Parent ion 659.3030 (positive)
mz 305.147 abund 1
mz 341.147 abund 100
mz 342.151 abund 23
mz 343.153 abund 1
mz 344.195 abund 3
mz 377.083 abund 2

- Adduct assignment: [2M+Na]+
- What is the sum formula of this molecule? C17H22N2O4
- Structure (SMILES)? C1CC(NC(=O)c2ccc(OC3CC3)cc2OC)C(C)NC1=O
- MS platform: Bruker timsTOF Pro 2
- Collision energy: stepped 20/40/60 eV
- Collision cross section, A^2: 256.4
